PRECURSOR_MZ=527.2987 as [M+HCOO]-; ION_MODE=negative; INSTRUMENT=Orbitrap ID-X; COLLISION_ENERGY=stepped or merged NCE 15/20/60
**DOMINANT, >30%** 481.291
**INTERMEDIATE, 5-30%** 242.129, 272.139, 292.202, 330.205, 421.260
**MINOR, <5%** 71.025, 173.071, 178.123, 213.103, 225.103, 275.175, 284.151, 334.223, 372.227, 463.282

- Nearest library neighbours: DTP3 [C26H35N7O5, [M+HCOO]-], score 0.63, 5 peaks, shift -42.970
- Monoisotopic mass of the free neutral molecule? 482.3005
- What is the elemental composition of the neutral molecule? C26H38N6O3
- Classification: Amino acids, peptides, and analogues
- Enter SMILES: NC(=O)C(Cc1ccccc1)NC(=O)C(CCCN=C(N)N)NC(=O)C12CC3CC(CC(C3)C1)C2
